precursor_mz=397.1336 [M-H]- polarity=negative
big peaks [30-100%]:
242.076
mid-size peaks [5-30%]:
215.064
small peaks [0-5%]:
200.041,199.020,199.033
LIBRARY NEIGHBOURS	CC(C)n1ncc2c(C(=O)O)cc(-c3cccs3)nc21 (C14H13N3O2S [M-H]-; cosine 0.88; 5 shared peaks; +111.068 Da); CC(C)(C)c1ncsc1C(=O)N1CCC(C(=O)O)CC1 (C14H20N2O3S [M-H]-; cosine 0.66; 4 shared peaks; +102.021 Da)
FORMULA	C20H22N4O3S
FRAGMENTS	242.076 C13H12N3S-
SMILES	C=CCNC(=O)C(C)OC(=O)c1cc(-c2cccs2)nc2c1cnn2C(C)C
NAME	1-[(prop-2-en-1-yl)carbamoyl]ethyl 1-(propan-2-yl)-6-(thiophen-2-yl)-1H-pyrazolo[3,4-b]pyridine-4-carboxylate
INSTRUMENT	Bruker timsTOF Pro 2
COLLISION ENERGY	40 eV
CCS	197.7
